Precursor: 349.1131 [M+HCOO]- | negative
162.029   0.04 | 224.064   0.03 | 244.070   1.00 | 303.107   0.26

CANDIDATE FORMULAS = C8H21ClN4O6 (-0.2 ppm), C12H15F3N4O2 (+0.6 ppm), C12H18F2N4OS (-6.7 ppm); 43 CHNOPSFCl formulas within 10 ppm
FORMULA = C12H15F3N4O2
PRECURSOR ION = C13H16F3N4O4-
FRAGMENTS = 303.107 C12H14F3N4O2-, 244.070 C10H9F3N3O-, 162.029 C5H3F3N3-
SMILES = NC(=O)CC1(O)CCCN(c2nccc(C(F)(F)F)n2)C1
INSTRUMENT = Bruker timsTOF Pro 2
COLLISION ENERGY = 20/40/60 eV combined
CCS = 175.4
